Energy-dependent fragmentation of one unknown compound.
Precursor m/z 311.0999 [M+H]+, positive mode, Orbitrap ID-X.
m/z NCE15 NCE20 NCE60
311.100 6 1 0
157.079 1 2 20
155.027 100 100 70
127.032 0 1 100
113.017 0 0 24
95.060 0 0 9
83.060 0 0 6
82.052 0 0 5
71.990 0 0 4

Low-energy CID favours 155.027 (C6H7N2OS+), whereas high-energy CID favours 127.032 (C5H7N2S+).
Question: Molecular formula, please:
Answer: C13H18N4OS2
Question: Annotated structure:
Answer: Cn1ccnc1SCC(=O)Nc1nc(C(C)(C)C)cs1
